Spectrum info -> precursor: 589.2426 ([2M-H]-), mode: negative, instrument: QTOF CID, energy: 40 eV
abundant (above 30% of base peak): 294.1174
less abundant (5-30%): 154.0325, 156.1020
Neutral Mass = 295.1242
Precursor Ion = C30H41N2O6S2-
Fragments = 294.1174 C15H20NO3S-; 156.1020 C8H14NO2-; 154.0325 C7H8NOS-
Formula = C15H21NO3S
Rdbe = 6
Groups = carboxylic acid, amide, thiophene
Smiles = O=C(O)CC1(NC(=O)CCc2ccsc2)CCCCC1
